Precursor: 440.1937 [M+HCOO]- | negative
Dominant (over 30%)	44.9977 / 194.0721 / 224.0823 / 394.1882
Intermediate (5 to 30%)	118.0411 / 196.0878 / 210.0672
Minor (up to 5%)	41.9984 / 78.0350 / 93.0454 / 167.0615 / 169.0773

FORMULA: C21H25N5O3
PRECURSOR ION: C22H26N5O5-
FRAGMENTS: 394.1882 C21H24N5O3-, 224.0823 C13H10N3O-, 194.0721 C12H8N3-
DIAGNOSTIC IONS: 41.9984 = cyanate
RDBE: 12
SMILES: O=C(Cn1c(=O)n(-c2ccccc2)c2ncccc21)NCCCN1CCOCC1
NAME: N-[3-(MORPHOLIN-4-YL)PROPYL]-2-{2-OXO-3-PHENYL-1H,2H,3H-IMIDAZO[4,5-B]PYRIDIN-1-YL}ACETAMIDE
INSTRUMENT: Orbitrap ID-X, MSn scans merged into one pseudo-MS2
COLLISION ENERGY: stepped or merged NCE 15/20/40/60
